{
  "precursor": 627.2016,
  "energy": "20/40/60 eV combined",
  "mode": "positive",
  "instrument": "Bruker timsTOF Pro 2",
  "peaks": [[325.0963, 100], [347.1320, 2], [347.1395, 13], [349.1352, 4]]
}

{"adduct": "[2M+Na]+", "formula": "C16H15FN2O3", "fragments": "325.0963 C16H15FN2NaO3+"}
